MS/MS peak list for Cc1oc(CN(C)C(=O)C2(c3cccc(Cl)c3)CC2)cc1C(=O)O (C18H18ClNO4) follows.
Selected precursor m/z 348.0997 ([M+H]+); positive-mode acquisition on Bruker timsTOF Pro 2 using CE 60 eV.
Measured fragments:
S (above 30% of base peak): [115.055 [C9H7+]; 116.063 [C9H8+]; 121.029 [C7H5O2+]; 139.040 [C7H7O3+]]
M (5-30%): [79.019 [C5H3O+]; 93.034 [C6H5O+]; 151.032 [C9H8Cl+]]
Collision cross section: 181.8
